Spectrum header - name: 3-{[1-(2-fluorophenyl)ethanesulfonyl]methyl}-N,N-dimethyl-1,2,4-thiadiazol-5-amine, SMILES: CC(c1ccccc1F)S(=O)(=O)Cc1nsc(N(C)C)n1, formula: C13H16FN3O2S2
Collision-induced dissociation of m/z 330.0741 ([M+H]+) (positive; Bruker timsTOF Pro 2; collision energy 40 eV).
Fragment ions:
strong (>30%): 103.054 [C8H7+] 104.041 123.061 [C8H8F+] 144.060
medium (5-30%): 71.060 77.039 [C6H5+] 110.072 143.052 [C7H11OS+] 159.042
weak (<5%): 88.022 146.055
CCS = 167.7
